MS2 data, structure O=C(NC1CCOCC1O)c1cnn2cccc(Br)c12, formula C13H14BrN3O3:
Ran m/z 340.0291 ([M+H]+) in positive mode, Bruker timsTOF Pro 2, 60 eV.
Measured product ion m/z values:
**major (30-100%)** 116.037 [C7H4N2+] 194.956 [C7H4BrN2+] 222.951 [C8H4BrN2O+]
**moderate (5-30%)** 88.032 90.035 [C6H4N+] 144.033 [C8H4N2O+] 166.950 167.945
CCS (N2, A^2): 162.6
